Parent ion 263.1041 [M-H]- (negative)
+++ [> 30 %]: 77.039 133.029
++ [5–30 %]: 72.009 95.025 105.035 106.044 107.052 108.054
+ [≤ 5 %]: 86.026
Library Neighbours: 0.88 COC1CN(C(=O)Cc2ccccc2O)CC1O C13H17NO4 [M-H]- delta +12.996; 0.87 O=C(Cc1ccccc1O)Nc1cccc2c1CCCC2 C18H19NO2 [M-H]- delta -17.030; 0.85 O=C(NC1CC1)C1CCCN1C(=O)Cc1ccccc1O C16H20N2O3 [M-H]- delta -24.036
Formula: C13H16N2O4
Precursor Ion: C13H15N2O4-
Groups: amide; phenol; benzene ring; morpholine
Smiles: O=C(Cc1ccccc1O)N1CCOC(C(N)=O)C1
Instrument: Bruker timsTOF Pro 2
Collision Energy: 60 eV
Ccs: 153.9
